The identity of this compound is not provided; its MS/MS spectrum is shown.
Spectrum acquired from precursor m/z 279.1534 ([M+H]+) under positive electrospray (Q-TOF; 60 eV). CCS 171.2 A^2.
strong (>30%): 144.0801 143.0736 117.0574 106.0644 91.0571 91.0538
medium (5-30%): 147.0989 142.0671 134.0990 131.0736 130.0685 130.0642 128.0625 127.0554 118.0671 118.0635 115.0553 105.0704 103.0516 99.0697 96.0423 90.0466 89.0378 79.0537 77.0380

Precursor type [M+H]+; M(neutral) = 279.1534 - 1.0073 = 278.1461 Da.
Formula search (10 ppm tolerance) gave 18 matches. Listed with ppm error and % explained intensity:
C12H23FN2O2S -1.1 ppm, 46%
C10H17F3N6 -2.0 ppm, 62%
C15H22N2OS +3.0 ppm, 91%
C8H19FN8S +8.6 ppm, 88%
Fragment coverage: C15H22N2OS equals C8H19FN8S. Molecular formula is C15H22N2OS (+3.0 ppm, RDBE 6).
Peak-by-peak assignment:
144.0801 C10H10N+, loss of C5H13NOS
143.0736 C10H9N+, loss of C5H14NOS
130.0642 C9H8N+, loss of C6H15NOS
117.0574 C8H7N+, loss of C7H16NOS
106.0644 C7H8N+, loss of C8H15NOS
91.0571 C4H11S+, loss of C11H12N2O
91.0538 C7H7+, loss of C8H16N2OS; benzyl/tropylium
Which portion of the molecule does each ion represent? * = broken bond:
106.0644 *Cc1cccc(N*)c1
91.0571 *CSC(C)C
91.0538 *Cc1cccc(*)c1
So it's CC(C)SCc1cccc(NC2CCN(C)C2=O)c1, which fits C15H22N2OS.
